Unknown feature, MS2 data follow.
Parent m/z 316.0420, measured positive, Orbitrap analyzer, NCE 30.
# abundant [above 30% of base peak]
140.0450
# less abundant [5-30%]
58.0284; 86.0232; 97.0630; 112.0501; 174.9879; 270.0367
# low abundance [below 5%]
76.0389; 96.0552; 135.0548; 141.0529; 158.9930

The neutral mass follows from [M+H]+ as 316.0420 - 1.0073 = 315.0347 Da.
Formula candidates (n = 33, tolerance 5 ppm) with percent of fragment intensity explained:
C11H13N3O4S2 -0.1 ppm, 100%
C8H9ClF3N5O3 +0.4 ppm, 100%
C7H9F3N5O4P +0.9 ppm, 100%
C9H13ClF2N3O3P -1.2 ppm, 100%
C10H11FN5O2PS -2.5 ppm, 100%
Coverage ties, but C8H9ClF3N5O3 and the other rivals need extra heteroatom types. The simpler C11H13N3O4S2 is right (-0.1 ppm; RDBE 7).
So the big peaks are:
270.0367 C10H12N3O2S2+, loss of formic acid (or H2O + CO) (CH2O2)
174.9879 C6H7O2S2+, loss of C5H7N3O2
140.0450 C5H6N3O2+, loss of C6H8O2S2
112.0501 C4H6N3O+, loss of C7H8O3S2
97.0630 C4H7N3+, loss of C7H7O4S2
Proposed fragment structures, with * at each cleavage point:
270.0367 *Cn1cc(NS(=O)(=O)c2cc(C)sc2C)cn1
174.9879 *S(=O)(=O)c1cc(C)sc1C
140.0450 *Nc1cnn(CC(=O)O)c1
97.0630 *Cn1cc(N*)cn1
Spectrum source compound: Cc1cc(S(=O)(=O)Nc2cnn(CC(=O)O)c2)c(C)s1, C11H13N3O4S2.
